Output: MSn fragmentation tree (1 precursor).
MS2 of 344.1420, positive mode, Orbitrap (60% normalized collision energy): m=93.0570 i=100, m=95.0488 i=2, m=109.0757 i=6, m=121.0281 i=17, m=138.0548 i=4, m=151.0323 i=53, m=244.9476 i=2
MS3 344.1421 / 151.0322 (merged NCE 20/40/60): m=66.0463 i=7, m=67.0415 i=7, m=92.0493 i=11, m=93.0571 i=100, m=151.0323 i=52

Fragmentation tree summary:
C18H22N3O2S+, minus C11H15NO2 gives C7H7N2S+
adduct	[M+H]+
formula	C18H21N3O2S
smiles	C(=O)(NC(=S)NCc1cccnc1)c1ccc(OCC(C)C)cc1
name	N-(4-isobutoxybenzoyl)-N'-(3-pyridinylmethyl)thiourea
